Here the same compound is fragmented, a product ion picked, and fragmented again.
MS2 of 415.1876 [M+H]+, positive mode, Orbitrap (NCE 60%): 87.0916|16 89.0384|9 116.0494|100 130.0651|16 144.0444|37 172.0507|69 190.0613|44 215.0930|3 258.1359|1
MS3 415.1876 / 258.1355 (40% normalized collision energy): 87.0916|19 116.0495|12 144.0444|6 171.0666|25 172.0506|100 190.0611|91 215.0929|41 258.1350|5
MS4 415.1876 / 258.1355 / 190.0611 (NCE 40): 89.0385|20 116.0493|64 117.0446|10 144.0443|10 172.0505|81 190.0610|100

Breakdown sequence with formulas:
C23H23N6O2+, minus C10H7NO gives C13H16N5O+
1. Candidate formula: C23H22N6O2
2. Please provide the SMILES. O=C(Cc1c[nH]c2ccccc12)N1CCN(C(=O)c2cc(-c3ccncc3)n[nH]2)CC1
3. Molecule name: 2-(1H-INDOL-3-YL)-1-{4-[5-(PYRIDIN-4-YL)-1H-PYRAZOLE-3-CARBONYL]PIPERAZIN-1-YL}ETHAN-1-ONE
